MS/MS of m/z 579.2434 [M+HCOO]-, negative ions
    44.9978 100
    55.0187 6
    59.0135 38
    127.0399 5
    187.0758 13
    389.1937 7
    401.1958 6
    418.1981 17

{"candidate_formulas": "C22H47O8PS2 (+0.4 ppm), C33H40ClO2P (-0.5 ppm), C22H39N4O9P (-0.5 ppm), C28H38O10 (-2.4 ppm); 171 CHNOPSFCl formulas within 5 ppm", "formula": "C28H38O10", "fragments": "418.1981 C23H30O7-, 59.0135 C2H3O2-, 44.9978 CHO2-", "smiles": "O=C1CC(O)C2(C)C(C(O)C(OC(C)=O)C3(C)C4C(=O)OC(C)(C(=O)OC)C(=O)C4(C)C(=C)CC23)C1(C)C", "instrument": "Orbitrap ID-X", "collision_energy": "60% (normalized)"}
